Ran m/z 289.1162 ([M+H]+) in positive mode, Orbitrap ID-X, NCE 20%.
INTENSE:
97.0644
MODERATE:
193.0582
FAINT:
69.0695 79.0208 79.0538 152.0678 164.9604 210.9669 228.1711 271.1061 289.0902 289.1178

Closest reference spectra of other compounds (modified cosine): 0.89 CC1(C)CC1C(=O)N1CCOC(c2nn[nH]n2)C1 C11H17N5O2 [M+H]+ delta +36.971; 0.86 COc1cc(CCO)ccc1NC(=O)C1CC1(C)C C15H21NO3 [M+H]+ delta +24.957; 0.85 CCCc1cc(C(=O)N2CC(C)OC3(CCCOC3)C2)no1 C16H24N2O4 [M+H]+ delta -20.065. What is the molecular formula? C13H15F3N2O2. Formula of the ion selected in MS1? C13H16F3N2O2+. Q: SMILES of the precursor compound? C(F)(F)(F)Cn1cccc(NC(=O)C2CC2(C)C)c1=O.
